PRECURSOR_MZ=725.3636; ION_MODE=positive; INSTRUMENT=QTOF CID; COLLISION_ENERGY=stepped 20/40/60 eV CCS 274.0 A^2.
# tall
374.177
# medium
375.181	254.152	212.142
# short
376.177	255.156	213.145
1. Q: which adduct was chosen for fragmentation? [2M+Na]+
2. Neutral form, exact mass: 351.1868
3. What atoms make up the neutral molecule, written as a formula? C19H29NO3S
4. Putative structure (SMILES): CC(C)C1CCc2ccccc2C1NC(=O)CS(=O)(=O)C(C)(C)C
